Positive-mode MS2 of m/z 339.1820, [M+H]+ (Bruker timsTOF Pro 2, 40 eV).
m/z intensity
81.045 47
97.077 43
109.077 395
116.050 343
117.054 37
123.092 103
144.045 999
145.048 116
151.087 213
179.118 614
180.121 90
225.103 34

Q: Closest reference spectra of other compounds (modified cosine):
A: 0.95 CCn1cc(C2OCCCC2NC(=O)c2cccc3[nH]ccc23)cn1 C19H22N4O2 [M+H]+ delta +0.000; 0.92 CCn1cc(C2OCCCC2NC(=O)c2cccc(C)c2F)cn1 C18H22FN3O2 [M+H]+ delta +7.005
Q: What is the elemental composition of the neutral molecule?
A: C19H22N4O2
Q: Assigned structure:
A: CCn1cc(C2OCCCC2NC(=O)c2cccc3cc[nH]c23)cn1
